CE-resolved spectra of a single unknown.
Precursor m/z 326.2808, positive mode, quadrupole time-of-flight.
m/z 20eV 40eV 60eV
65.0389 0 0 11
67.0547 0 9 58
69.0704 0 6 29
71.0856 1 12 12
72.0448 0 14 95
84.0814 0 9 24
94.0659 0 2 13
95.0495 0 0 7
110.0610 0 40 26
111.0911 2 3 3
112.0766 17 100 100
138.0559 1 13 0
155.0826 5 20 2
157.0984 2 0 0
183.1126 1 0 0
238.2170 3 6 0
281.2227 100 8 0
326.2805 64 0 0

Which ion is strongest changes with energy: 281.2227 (C16H29N2O2+) at the low end, 112.0766 (C6H10NO+) at the high end.
ADDUCT	[M+H]+
FRAGMENTS	281.2227 C16H29N2O2+; 155.0826 C7H11N2O2+; 138.0559 C7H8NO2+; 112.0766 C6H10NO+; 110.0610 C6H8NO+; 94.0659 C6H8N+; 84.0814 C5H10N+; 72.0448 C3H6NO+
FORMULA	C18H35N3O2
SMILES	CC(C)CC(NC(=O)C1CCN(C(=O)N(C)C)CC1)C(C)(C)C
